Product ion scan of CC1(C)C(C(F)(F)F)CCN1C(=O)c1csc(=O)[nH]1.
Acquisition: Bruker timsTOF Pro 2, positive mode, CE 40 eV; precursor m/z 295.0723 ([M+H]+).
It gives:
m/z 71.991 (I=151)
m/z 99.986 (I=46)
m/z 111.061 (I=35)
m/z 127.981 (I=1000)
m/z 128.088 (I=508)
m/z 129.977 (I=43)
m/z 131.069 (I=21)
m/z 148.094 (I=38)
m/z 168.101 (I=20)
m/z 179.063 (I=30)
m/z 207.059 (I=28)
